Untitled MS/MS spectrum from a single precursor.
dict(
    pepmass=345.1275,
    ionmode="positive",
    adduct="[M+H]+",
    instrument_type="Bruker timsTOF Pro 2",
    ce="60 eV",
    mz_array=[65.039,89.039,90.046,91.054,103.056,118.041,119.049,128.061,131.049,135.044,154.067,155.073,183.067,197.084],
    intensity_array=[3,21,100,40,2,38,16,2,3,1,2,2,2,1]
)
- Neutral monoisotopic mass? 344.1195
- Which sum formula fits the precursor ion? C18H21N2O3S+
- What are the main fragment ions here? 131.049 C9H7O+, 119.049 C8H7O+, 118.041 C8H6O+, 91.054 C7H7+, 90.046 C7H6+, 89.039 C7H5+
- State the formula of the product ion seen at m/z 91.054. C7H7+
- The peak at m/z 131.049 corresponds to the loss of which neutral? C9H14N2O2S
- Hallmark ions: 91.054 = benzyl/tropylium
- Elemental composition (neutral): C18H20N2O3S
- Hydrogen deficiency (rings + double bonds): 10
- Anyone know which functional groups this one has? amide; benzene ring; pyridine
- Report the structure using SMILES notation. Cc1ccc(OCc2cccc(C(=O)N3CCS(=O)CC3)c2)cn1
